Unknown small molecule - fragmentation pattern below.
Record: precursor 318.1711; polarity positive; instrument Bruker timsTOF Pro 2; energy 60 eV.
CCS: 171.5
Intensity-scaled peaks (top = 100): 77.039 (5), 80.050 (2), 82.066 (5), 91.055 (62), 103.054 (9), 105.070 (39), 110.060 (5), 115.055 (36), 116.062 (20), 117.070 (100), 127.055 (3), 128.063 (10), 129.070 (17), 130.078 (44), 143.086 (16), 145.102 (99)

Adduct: [M+H]+
Neutral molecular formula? C18H23NO4
Please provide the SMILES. CC1(C(=O)N2CCC(O)(C(=O)O)CC2)CCCc2ccccc21
